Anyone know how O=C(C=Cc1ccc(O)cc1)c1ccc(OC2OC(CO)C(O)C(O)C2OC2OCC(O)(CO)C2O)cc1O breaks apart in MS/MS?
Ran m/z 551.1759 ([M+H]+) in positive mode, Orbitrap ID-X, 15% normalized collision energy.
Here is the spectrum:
M/Z | RA
---: | ---:
115.0388 | 5
133.0494 | 8
257.0808 | 100
419.1333 | 22
